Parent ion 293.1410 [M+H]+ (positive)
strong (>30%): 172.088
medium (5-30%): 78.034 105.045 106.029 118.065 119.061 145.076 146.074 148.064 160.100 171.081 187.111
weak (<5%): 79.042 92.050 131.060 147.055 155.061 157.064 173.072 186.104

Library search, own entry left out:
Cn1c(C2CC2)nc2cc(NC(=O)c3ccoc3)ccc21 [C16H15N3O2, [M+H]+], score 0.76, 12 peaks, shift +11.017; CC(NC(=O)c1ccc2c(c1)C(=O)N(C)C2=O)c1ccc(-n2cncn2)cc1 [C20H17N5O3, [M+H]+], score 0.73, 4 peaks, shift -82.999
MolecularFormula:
C17H16N4O
Key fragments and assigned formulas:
172.088 C10H10N3+; 146.074 C8H8N3+; 145.076 C9H9N2+; 105.045 C6H5N2+; 78.034 C5H4N+
Tentative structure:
Cn1c(C2CC2)nc2cc(NC(=O)c3ccncc3)ccc21
MS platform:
Bruker timsTOF Pro 2
Collision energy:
60 eV
